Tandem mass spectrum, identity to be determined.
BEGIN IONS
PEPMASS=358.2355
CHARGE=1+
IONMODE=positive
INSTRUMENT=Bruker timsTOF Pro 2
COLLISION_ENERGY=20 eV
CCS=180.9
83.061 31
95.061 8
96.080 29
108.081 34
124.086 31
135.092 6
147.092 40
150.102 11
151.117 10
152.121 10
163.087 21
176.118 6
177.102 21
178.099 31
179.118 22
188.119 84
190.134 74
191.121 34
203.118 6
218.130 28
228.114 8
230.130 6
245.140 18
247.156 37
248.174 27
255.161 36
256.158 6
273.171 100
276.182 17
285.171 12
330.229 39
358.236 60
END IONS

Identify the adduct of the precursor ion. [M+H]+
What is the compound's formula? C18H27N7O
Output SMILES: CCn1nnc(C)c1CNC1CCC(=O)N(C2CC2)C1c1nccn1C
